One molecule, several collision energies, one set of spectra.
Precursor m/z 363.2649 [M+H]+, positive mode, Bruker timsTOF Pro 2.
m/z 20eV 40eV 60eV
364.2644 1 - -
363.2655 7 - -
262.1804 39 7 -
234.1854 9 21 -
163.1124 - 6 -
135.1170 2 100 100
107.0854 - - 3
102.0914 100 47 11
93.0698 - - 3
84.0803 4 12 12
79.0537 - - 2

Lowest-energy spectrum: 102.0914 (C5H12NO+) on top. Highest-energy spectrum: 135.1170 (C10H15+) on top.
Interpreted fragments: 262.1804 C16H24NO2+, 234.1854 C15H24NO+, 135.1170 C10H15+, 102.0914 C5H12NO+, 84.0803 C5H10N+
Formula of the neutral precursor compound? C21H34N2O3
Connectivity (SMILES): CC(C)C(NC(=O)C12CC3CC(CC(C3)C1)C2)C(=O)N1CCC(O)CC1
